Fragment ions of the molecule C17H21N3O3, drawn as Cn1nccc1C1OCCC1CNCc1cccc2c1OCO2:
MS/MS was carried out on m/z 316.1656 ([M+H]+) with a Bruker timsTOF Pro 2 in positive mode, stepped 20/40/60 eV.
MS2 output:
m/z 77.0390 (18);
m/z 79.0547 (8);
m/z 105.0343 (7);
m/z 135.0449 (100);
m/z 153.1031 (47);
m/z 164.0713 (12);
m/z 287.1394 (7);
m/z 316.1654 (5)
Collision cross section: 170.0
